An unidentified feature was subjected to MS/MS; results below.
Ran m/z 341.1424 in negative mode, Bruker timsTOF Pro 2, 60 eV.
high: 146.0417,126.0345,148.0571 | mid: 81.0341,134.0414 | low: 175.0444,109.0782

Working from [M-H]-: M = 341.1424 + 1.0073 = 342.1497 Da.
Elemental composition C18H19FN4O2 (+1.4 ppm, RDBE 11), picked from 56 formulas within 10 ppm.
Product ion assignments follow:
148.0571 C9H7FN-, loss of C9H11N3O2
146.0417 C9H5FN-, loss of C9H13N3O2
134.0414 C8H5FN-, loss of C10H13N3O2
126.0345 C9H4N-, loss of C9H14FN3O2
The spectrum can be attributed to 2-(6-fluoro-1H-indol-3-yl)-N-{1-[(oxolan-2-yl)methyl]-1H-pyrazol-4-yl}acetamide, C18H19FN4O2, O=C(Cc1c[nH]c2cc(F)ccc12)Nc1cnn(CC2CCCO2)c1.
